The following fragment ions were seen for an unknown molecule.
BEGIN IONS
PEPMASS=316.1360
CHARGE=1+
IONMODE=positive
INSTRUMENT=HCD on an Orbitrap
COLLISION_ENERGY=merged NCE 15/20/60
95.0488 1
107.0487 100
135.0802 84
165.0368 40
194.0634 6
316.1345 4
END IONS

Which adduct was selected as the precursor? [M+H]+
Exact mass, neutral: 315.1293
What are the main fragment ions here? 194.0634 C10H12NOS+; 165.0368 C9H9OS+; 135.0802 C9H11O+; 107.0487 C7H7O+
Single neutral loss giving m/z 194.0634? C8H10O
Give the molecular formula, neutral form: C18H21NO2S
What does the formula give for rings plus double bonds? 9
Annotated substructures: amide; benzene ring; thiophene
Please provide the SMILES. CCOc1ccc(CNC(=O)c2cc3c(s2)CCCC3)cc1
